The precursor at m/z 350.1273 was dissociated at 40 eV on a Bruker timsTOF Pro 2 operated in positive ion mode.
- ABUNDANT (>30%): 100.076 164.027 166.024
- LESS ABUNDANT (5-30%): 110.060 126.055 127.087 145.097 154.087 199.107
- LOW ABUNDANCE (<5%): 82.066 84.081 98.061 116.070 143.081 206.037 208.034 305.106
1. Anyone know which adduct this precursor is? [M+H]+
2. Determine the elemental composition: C17H20ClN3O3
3. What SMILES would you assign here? NC(=O)C1(O)CCCN(C(=O)CCn2ccc3cc(Cl)ccc32)C1
